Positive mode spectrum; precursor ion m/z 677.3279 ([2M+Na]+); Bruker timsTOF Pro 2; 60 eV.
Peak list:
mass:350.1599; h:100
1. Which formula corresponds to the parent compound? C17H21N5O2
2. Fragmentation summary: 350.1599 C17H21N5NaO2+
3. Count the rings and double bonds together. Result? 10
